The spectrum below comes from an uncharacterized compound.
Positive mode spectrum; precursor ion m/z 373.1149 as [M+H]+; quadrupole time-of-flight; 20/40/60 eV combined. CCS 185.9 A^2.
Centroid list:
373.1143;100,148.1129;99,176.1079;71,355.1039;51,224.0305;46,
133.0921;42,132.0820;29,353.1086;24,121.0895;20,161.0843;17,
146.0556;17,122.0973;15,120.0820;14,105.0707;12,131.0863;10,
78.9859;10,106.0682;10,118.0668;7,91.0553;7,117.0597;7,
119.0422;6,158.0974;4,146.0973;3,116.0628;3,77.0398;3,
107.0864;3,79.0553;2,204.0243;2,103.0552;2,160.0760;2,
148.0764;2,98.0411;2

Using [M+H]+, the arithmetic 373.1149 - 1.0073 gives 372.1076 Da for M.
132 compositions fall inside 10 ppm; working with C15H18F2N4O3S (+2.3 ppm; RDBE 8).
Assigned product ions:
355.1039 C15H17F2N4O2S+, loss of water (H2O)
353.1086 C15H18FN4O3S+, loss of hydrogen fluoride (FH)
78.9859 CH3O2S+, loss of C14H16F2N4O
Record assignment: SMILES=Cc1ccc(NC(=O)C(C)n2nc(C(F)F)c(S(C)(=O)=O)n2)c(C)c1; formula=C15H18F2N4O3S
Isomers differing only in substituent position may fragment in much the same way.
